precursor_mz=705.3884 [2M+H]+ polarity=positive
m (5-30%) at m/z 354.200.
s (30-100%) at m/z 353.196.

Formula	C20H24N4O2
Precursor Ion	C40H49N8O4+
Fragments	353.196 C20H25N4O2+
Rdbe	11
Instrument	Bruker timsTOF Pro 2
Collision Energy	20 eV
Ccs	278.9
